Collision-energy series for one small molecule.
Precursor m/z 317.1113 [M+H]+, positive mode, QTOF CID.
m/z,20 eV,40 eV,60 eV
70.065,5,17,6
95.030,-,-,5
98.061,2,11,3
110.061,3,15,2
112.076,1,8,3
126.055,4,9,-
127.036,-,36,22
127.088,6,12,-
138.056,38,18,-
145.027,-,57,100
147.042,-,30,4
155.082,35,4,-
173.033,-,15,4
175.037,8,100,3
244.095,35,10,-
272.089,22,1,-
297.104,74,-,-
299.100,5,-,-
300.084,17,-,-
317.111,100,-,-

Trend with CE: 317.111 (C14H16F3N2O3+) dominant early, 145.027 (C7H4F3+) dominant late.
Base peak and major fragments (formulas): 300.084 C14H13F3NO3+; 297.104 C14H15F2N2O3+; 272.089 C13H13F3NO2+; 244.095 C12H13F3NO+; 175.037 C8H6F3O+; 147.042 C7H6F3+; 145.027 C7H4F3+; 127.088 C6H11N2O+. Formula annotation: C14H15F3N2O3. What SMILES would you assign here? NC(=O)C1CCN(C(=O)COc2ccc(C(F)(F)F)cc2)C1.
